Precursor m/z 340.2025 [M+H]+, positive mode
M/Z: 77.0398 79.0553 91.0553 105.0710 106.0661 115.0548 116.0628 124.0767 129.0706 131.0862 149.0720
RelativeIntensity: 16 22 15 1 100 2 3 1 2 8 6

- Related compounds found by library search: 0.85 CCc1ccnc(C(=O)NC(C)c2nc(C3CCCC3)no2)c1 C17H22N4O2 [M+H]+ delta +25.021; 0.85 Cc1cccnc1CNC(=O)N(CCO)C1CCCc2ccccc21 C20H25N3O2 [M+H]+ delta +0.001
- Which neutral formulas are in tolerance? C20H25N3O2 (+1.6 ppm), C15H25F4N3O (+5.4 ppm), C13H30FN5S2 (+7.5 ppm), C16H21N9 (+9.5 ppm); 29 CHNOPSFCl formulas within 10 ppm
- Molecular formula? C20H25N3O2
- Which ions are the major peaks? 106.0661 C7H8N+; 79.0553 C6H7+; 77.0398 C6H5+
- Is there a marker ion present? 91.0553 = benzyl/tropylium; 77.0398 = phenyl
- Degree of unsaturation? 10
- SMILES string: Cc1cccc(CNC(=O)N2CCOC(CCc3ccccc3)C2)n1
- MS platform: Bruker timsTOF Pro 2
- Energy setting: 60 eV
- CCS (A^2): 181.5
